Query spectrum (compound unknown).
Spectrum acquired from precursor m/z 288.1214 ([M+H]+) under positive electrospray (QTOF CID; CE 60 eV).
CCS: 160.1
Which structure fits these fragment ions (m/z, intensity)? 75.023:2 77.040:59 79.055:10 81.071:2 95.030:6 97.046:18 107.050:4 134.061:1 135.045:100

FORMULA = C14H16F3NO2
SMILES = O=C(NCC1(C(F)(F)F)CCC1)c1occ2c1CCC2
